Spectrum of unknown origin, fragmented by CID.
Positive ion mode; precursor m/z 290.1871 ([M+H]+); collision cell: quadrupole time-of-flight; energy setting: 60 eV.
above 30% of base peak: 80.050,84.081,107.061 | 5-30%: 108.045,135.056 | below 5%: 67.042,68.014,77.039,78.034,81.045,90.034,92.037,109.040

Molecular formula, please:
C16H23N3O2
Can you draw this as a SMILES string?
O=C(c1c[nH]nc1C1CC1)N1CCCC(OCC2CC2)C1
